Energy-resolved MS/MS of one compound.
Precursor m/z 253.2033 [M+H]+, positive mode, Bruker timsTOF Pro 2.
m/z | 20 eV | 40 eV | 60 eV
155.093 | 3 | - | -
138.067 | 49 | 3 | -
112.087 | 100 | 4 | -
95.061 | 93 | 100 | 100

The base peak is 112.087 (C5H10N3+) when the collision energy is low and 95.061 (C5H7N2+) when it is high.
Fragments: 138.067 C6H8N3O+; 112.087 C5H10N3+; 95.061 C5H7N2+
Formula: C13H24N4O
Smiles: CCC(CC)(CC)NC(=O)NCc1nccn1C
Name: 3-(3-ethylpentan-3-yl)-1-[(1-methyl-1H-imidazol-2-yl)methyl]urea
